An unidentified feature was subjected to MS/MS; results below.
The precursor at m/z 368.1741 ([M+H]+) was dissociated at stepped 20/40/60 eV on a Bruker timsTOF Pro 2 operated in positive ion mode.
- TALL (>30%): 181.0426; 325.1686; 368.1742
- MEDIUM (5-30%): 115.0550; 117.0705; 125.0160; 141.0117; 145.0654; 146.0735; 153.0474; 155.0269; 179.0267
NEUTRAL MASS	367.1663
NEUTRAL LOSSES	CHNO (isocyanic acid) to 325.1686
DIAGNOSTIC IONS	125.0160 = chlorobenzyl
FORMULA	C18H26ClN3O3
RDBE	7
GROUPS	tertiary amine, urea, benzene ring, aryl chloride
SMILES	C1COC(COc2ccc(Cl)cc2CN2CCCN(C(N)=O)CC2)C1
NAME	4-({5-chloro-2-[(oxolan-2-yl)methoxy]phenyl}methyl)-1,4-diazepane-1-carboxamide
